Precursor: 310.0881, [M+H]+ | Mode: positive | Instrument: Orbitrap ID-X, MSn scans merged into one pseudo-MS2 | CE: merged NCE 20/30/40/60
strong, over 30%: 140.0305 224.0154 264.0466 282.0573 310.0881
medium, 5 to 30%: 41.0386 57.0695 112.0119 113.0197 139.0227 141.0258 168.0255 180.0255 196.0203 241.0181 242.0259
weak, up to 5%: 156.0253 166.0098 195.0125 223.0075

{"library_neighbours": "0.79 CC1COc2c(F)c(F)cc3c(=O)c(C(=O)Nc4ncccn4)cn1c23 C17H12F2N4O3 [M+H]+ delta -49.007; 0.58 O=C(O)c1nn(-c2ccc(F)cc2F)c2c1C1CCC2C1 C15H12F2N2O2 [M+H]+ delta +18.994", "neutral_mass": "309.0813", "formula": "C15H13F2NO4", "neutral_losses": "C2H4 (ethylene) to 282.0573; C2H6O (ethanol) to 264.0466", "class": "Quinolines and derivatives / Quinolones and derivatives", "smiles": "c1(C(=O)OCC)cn2c3c(c(F)c(F)cc3c1=O)OCC2C"}
